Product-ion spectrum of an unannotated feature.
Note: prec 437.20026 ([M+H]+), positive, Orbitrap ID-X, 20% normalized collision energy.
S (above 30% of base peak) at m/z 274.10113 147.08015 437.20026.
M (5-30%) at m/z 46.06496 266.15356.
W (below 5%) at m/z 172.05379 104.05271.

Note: [M+H]+ assumed; M = 437.20026 - 1.0073 = 436.1930 Da.
Mass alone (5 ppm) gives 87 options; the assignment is C24H28N4O2S, error -0.7 ppm, RDBE 13.
Proposed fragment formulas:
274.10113 C14H16N3OS+, loss of C10H13NO
266.15356 C18H20NO+, loss of C6H9N3OS
172.05379 C6H10N3OS+, loss of C18H19NO
147.08015 C10H11O+, loss of C14H18N4OS
Fragment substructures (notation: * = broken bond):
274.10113 *C(Cc1ccccc1)c1nnc(N2CCSCC2)o1
266.15356 *C(Cc1ccccc1)NC(=O)c1ccc(C(C)C)cc1
172.05379 *c1nnc(N2CCSCC2)o1
147.08015 *C(=O)c1ccc(C(C)C)cc1
In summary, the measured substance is CC(C)c1ccc(C(=O)NC(Cc2ccccc2)c2nnc(N3CCSCC3)o2)cc1, of composition C24H28N4O2S.
